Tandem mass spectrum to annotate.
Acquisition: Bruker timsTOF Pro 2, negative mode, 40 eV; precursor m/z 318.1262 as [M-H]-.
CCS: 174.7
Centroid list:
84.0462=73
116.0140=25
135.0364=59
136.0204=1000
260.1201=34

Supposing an [M-H]- ion, M works out to 318.1262 + 1.0073 = 319.1335 Da.
Mass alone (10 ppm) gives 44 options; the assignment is C16H18FN3O3, error +0.8 ppm, RDBE 9.
Taking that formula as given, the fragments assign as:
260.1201 C14H15FN3O-, loss of C2H2O2
136.0204 C7H3FNO-, loss of C9H14N2O2
84.0462 C4H6NO-, loss of C12H11FN2O2
Structural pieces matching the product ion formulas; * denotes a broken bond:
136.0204 *Oc1ccc(C#N)c(F)c1
84.0462 *N1CCCC1=O
Formula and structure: C16H18FN3O3; N#Cc1ccc(OCC(=O)NCCCN2CCCC2=O)cc1F
